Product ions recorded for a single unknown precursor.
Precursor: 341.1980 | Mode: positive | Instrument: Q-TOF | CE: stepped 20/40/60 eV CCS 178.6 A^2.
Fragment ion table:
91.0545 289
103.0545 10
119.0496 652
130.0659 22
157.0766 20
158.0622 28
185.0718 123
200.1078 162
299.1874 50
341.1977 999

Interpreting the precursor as [M+H]+ gives M = 341.1980 - 1.0073, i.e. 340.1907 Da.
37 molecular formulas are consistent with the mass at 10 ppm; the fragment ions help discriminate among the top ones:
C16H25FN4O3 -1.0 ppm, 78%
C19H24N4O2 +2.3 ppm, 98%
C14H25ClN8 +4.9 ppm, 98%
C18H28O6 +6.3 ppm, 74%
C12H21FN10O +6.9 ppm, 89%
Same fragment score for C19H24N4O2 and C14H25ClN8; reported formula C19H24N4O2 (error +2.3 ppm, RDBE 10).
What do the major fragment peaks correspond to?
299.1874 C17H23N4O+, loss of ketene (C2H2O)
200.1078 C13H14NO+, loss of C6H11N3O
185.0718 C11H9N2O+, loss of C8H16N2O
119.0496 C8H7O+, loss of C11H18N4O
91.0545 C7H7+, loss of C12H18N4O2; benzyl/tropylium
Which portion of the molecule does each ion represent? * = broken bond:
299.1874 *N(C)C1CCN(C(=O)c2cccc(Cn3ccnc3)c2)CC1
200.1078 *Cc1cccc(C(=O)N2CCC(*)CC2)c1
185.0718 *C(=O)c1cccc(Cn2ccnc2)c1
119.0496 *Cc1cccc(C(*)=O)c1
It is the C19H24N4O2 compound drawn as CC(=O)N(C)C1CCN(C(=O)c2cccc(Cn3ccnc3)c2)CC1.
